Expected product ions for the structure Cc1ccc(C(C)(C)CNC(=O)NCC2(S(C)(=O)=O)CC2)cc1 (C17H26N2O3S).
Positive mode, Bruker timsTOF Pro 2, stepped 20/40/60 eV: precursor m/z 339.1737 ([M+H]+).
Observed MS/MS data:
tall, over 30%: 150.059 [C5H12NO2S+]
medium, 5 to 30%: 133.033 [C5H9O2S+]; 81.002 [CH5O2S+]; 105.071
short, up to 5%: 190.124 [C12H16NO+]; 71.050; 339.174 [C17H27N2O3S+]
